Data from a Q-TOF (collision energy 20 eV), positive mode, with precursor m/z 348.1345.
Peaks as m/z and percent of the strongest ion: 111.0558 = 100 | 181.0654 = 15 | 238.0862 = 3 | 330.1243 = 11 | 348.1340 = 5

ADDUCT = [M+H]+
FORMULA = C20H17N3O3
GROUPS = amide; benzene ring; pyridine
SMILES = O=C(CNC(=O)c1ccc(-c2ccccc2)cc1)Nc1cnccc1O
